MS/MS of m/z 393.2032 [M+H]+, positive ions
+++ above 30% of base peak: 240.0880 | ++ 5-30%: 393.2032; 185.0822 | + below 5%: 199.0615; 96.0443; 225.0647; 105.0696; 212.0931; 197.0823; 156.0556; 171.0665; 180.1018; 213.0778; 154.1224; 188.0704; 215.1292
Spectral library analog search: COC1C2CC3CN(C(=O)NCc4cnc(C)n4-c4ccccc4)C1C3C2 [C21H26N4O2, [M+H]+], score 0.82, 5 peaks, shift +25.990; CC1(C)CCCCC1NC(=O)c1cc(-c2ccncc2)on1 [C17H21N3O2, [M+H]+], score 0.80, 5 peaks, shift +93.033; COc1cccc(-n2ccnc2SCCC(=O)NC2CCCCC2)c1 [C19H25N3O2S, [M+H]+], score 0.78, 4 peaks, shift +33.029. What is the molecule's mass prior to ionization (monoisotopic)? 392.1961. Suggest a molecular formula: C21H24N6O2. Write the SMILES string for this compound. COC1C2CC3CN(C(=O)Nc4c(-c5cnn(C)c5)nc5ccccn45)C1C3C2. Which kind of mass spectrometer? Orbitrap ID-X. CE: stepped or merged NCE 20/45/60.
